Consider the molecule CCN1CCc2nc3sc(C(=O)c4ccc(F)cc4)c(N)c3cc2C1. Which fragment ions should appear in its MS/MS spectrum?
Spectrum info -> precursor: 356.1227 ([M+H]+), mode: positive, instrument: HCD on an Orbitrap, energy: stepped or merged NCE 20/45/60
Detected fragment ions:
Major | 356.1228 [C19H19FN3OS+],299.0651 [C16H12FN2OS+]
Moderate | 58.0650 [C3H8N+],313.0805 [C17H14FN2OS+],123.0240 [C7H4FO+],301.0806 [C16H14FN2OS+],203.0274 [C10H7N2OS+]
Minor | 175.0326 [C9H7N2S+],221.0380
